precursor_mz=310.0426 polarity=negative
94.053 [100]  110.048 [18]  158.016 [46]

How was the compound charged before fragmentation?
[M-H]-
Mass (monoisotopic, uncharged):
311.0495
Which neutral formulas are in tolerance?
C7H13ClF3N3O5 (+0.9 ppm), C21H10ClN (-1.0 ppm), C13H14ClN3O2S (+1.1 ppm), C14H6F5N3 (+5.4 ppm); 70 CHNOPSFCl formulas within 10 ppm
Formula:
C13H14ClN3O2S
Please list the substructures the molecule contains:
aniline nitrogen; sulfonamide; benzene ring; pyrazole; aryl chloride
Q: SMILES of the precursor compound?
Cc1[nH]nc(C)c1S(=O)(=O)N1CCc2c(Cl)cccc21
MS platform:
Bruker timsTOF Pro 2
Energy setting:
40 eV
Collision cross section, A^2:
175.1
